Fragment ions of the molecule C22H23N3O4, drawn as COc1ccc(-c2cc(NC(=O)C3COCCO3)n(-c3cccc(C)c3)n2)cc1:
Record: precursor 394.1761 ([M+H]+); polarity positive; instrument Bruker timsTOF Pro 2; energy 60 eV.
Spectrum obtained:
91.0548:48[C7H7+] 120.0812:37 132.0697:88 133.0726:82 134.0608:64 146.0686:53 159.0561:40 220.0991:37 236.1148:40 237.1249:90 248.0965:48 263.1091:77 265.1224:61 280.1458:100[C17H18N3O+] 291.1007:37 306.1249:53[C18H16N3O2+]
CCS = 201.8
